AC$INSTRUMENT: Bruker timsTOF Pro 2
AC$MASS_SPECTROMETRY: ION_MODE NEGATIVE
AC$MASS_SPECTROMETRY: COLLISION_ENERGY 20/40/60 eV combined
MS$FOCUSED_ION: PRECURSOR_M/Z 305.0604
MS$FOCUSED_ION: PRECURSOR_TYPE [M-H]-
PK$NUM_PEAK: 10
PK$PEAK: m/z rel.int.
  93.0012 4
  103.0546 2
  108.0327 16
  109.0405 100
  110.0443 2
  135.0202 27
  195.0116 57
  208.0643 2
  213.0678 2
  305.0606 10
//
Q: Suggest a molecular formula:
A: C14H14N2O4S
Q: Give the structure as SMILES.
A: CCS(=O)(=O)c1ccccc1C(=O)Nc1cnccc1O
